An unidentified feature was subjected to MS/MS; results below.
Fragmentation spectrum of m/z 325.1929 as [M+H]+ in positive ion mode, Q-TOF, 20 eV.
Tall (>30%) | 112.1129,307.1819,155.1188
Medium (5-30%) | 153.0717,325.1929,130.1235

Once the [M+H]+ adduct is accounted for, M = 325.1929 - 1.0073 = 324.1856 Da.
Tolerance 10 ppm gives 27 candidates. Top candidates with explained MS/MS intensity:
C17H25FN2O3 +2.2 ppm, 100%
C20H24N2O2 +5.7 ppm, 95%
C10H22F2N8O2 +6.9 ppm, 95%
Of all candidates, C17H25FN2O3 explains the product ions best (+2.2 ppm, RDBE 6).
Annotated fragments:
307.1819 C17H24FN2O2+, loss of water (H2O)
155.1188 C8H15N2O+, loss of C9H11FO2
153.0717 C9H10FO+, loss of C8H16N2O2
130.1235 C7H16NO+, loss of C10H10FNO2
112.1129 C7H14N+, loss of C10H12FNO3
Substructure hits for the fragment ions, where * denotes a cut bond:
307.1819 *C(C)(C)C1CCCN1C(=O)NC(C)c1ccc(F)c(OC)c1
155.1188 *NC(=O)N1CCCC1C(*)(C)C
153.0717 *C(C)c1ccc(F)c(OC)c1
130.1235 *N1CCCC1C(C)(C)O
Compound: COc1cc(C(C)NC(=O)N2CCCC2C(C)(C)O)ccc1F; Formula: C17H25FN2O3
Record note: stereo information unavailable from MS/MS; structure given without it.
